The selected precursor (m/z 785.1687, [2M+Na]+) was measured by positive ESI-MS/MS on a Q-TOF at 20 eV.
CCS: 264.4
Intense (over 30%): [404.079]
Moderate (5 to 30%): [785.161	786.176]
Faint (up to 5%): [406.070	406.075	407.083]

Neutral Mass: 381.0896
Formula: C18H15N5O3S
Rdbe: 14
